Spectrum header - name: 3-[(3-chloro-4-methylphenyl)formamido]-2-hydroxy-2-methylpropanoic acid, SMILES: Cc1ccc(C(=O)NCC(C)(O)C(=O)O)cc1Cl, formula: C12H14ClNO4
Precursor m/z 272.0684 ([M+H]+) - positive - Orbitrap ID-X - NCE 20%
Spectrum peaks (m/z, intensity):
high, above 30% of base peak: 153.010 [C8H6ClO+] | mid, 5-30%: 74.060 [C3H8NO+], 226.063 [C11H13ClNO2+] | low, below 5%: 102.054 [C4H8NO2+], 272.068 [C12H15ClNO4+]
